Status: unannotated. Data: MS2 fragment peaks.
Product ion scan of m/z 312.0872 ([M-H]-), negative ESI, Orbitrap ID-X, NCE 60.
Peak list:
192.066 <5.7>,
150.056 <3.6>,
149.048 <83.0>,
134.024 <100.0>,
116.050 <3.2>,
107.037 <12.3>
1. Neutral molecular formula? C17H15NO5
2. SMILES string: CC(=O)Nc1ccc(OC2(C)OC(=O)c3ccccc3O2)cc1
3. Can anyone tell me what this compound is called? Parcetasal
